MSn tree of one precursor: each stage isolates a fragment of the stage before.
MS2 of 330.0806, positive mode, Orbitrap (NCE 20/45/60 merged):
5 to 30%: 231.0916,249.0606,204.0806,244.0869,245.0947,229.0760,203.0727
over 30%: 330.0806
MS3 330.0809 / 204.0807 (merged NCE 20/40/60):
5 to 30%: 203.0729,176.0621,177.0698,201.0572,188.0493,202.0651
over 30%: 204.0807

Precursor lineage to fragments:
C18H12N5S+, minus C3H2N4S gives C15H10N+
Adduct	[M+H]+
Formula	C18H11N5S
Smiles	c1ccc(-c2cc(-c3nn4cnnc4s3)c3ccccc3n2)cc1
